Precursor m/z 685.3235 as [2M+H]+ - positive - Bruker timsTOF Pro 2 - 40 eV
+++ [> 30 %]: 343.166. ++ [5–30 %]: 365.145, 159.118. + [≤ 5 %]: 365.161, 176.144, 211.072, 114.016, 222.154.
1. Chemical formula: C19H22N2O4
2. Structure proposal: CCOC(=O)c1cc(C(=O)N2CC(c3ccc(C)cc3)CC2C)on1
3. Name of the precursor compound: ethyl 5-[2-methyl-4-(4-methylphenyl)pyrrolidine-1-carbonyl]-1,2-oxazole-3-carboxylate
